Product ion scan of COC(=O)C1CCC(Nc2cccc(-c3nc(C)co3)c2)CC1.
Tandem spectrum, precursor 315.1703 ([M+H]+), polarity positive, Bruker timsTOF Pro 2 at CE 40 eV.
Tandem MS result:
Mz <- c(79.054, 81.070, 106.065, 119.061, 158.061, 175.087)
y <- c(10, 56, 11, 6, 6, 100)
CCS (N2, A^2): 169.7
